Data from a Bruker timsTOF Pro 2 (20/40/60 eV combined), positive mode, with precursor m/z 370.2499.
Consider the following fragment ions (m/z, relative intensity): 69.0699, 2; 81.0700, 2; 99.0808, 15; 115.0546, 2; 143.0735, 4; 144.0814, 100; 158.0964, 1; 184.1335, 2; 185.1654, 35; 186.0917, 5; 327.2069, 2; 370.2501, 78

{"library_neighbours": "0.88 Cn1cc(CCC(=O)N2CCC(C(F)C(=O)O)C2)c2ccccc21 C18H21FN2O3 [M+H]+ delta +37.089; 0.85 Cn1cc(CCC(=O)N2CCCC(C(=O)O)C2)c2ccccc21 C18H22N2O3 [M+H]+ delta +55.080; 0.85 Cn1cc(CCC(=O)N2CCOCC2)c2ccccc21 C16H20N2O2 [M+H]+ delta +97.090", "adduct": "[M+H]+", "candidate_formulas": "C16H37Cl2N5 (+0.1 ppm), C22H31N3O2 (+2.7 ppm), C14H36ClN7S (-4.1 ppm), C19H35N3O2S (-6.4 ppm); 32 CHNOPSFCl formulas within 10 ppm", "formula": "C22H31N3O2", "fragments": "185.1654 C10H21N2O+, 144.0814 C10H10N+, 99.0808 C6H11O+", "smiles": "Cc1ccc2[nH]cc(CCC(=O)N3CCN(CC4CCOCC4)CC3)c2c1"}
